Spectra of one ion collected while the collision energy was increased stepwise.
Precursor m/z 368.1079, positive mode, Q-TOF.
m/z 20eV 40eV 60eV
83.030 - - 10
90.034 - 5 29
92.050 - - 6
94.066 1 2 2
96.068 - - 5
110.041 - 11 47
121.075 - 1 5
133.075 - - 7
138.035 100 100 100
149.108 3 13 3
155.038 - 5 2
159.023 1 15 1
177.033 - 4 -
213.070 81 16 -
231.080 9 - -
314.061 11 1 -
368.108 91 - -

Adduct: [M+H]+
Formula: C16H18FN3O4S
Smiles: CCc1nc(S(=O)(=O)Nc2ccc(C(=O)O)cc2F)cn1CC1CC1
